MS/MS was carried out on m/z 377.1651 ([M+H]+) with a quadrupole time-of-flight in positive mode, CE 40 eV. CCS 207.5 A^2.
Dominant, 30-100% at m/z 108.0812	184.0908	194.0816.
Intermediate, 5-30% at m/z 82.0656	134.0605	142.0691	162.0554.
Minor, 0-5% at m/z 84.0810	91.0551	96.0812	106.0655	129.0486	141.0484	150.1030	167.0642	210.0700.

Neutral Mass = 376.1569
Fragments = 210.0700 C9H12N3OS+, 194.0816 C10H12NO3+, 184.0908 C8H14N3S+, 167.0642 C8H11N2S+, 162.0554 C9H8NO2+, 134.0605 C8H8NO+, 108.0812 C7H10N+, 82.0656 C5H8N+
Diagnostic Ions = 84.0810 = tetrahydropyridinium (piperidine type)
Formula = C18H24N4O3S
Rdbe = 9
Smiles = CCc1[nH]c(C(=O)Nc2ncc(C3CCNCC3)s2)c(C)c1C(=O)OC
